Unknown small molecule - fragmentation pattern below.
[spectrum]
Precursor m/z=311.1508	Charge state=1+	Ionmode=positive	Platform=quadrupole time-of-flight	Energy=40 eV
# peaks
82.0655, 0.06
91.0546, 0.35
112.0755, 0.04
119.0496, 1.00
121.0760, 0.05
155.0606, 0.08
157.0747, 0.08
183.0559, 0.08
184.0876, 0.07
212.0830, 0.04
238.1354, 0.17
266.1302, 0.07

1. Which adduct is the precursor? [M+H]+
2. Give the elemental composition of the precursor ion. C17H19N4O2+
3. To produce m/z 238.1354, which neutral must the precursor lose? C2H3NO2
4. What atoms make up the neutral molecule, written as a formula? C17H18N4O2
5. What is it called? 1-[4-cyano-2-(4-methylphenyl)-1,3-oxazol-5-yl]piperidine-4-carboxamide
6. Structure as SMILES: c1cc(-c2nc(C#N)c(N3CCC(C(N)=O)CC3)o2)ccc1C
